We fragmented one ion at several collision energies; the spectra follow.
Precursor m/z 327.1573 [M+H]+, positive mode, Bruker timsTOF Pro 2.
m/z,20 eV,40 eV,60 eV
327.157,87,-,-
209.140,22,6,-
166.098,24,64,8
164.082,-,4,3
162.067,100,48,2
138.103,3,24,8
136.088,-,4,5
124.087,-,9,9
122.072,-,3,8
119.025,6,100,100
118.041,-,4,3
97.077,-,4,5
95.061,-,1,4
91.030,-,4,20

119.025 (C6H3N2O+) becomes the base peak at high energy, while 162.067 (C8H8N3O+) holds that role at low energy.
formula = C16H18N6O2
smiles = CN(C)c1nccc(C2CN(C(=O)c3c[nH]c(C#N)c3)CCO2)n1
